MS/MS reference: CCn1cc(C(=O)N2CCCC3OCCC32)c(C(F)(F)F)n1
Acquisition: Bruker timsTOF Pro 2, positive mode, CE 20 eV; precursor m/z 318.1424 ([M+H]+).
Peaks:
    m=110.097 h=35 C7H12N+
    m=191.043 h=100 C7H6F3N2O+
    m=298.137 h=28 C14H18F2N3O2+
    m=300.135 h=4 C14H17F3N3O+
    m=318.143 h=60 C14H19F3N3O2+
Collision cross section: 165.5
